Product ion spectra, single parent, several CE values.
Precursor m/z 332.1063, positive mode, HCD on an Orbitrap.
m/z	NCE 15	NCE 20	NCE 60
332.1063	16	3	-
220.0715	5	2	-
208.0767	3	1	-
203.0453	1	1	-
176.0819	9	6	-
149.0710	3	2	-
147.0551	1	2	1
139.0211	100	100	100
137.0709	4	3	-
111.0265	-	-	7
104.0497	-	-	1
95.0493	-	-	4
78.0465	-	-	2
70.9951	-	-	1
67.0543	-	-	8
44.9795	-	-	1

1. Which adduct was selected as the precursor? [M+H]+
2. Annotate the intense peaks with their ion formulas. 139.0211 C7H7OS+
3. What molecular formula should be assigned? C16H17N3O3S
4. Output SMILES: Cc1cc(C)c(C(=O)N2CC3CC2C3c2ocnc2C(N)=O)s1
